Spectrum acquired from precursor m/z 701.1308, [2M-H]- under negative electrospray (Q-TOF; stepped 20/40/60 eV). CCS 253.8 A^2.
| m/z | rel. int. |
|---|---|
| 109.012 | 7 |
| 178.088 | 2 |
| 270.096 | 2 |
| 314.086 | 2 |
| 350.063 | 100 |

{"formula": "C17H18ClNO3S", "precursor_ion": "C34H35Cl2N2O6S2-", "fragments": "350.063 C17H17ClNO3S-, 109.012 C6H5S-", "rdbe": "9", "smiles": "CC(Cc1ccc(NC(=O)CCc2ccc(Cl)s2)cc1)C(=O)O"}
